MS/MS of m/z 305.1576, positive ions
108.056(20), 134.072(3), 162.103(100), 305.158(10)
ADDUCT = [M+H]+
FORMULA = C16H18F2N4
GROUPS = secondary amine; benzene ring; piperidine; pyrimidine; aryl fluoride
SMILES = Fc1ccc(F)c(CNC2CCN(c3ncccn3)CC2)c1
INSTRUMENT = Bruker timsTOF Pro 2
COLLISION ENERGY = 20 eV
CCS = 169.3
